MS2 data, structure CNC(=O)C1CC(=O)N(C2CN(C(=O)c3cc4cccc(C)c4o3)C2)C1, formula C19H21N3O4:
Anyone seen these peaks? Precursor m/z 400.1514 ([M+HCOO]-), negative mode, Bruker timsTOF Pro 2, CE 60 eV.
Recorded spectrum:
{"peaks": [[84.045, 0.527], [93.042, 0.024], [112.039, 1.000], [131.050, 0.059]]}
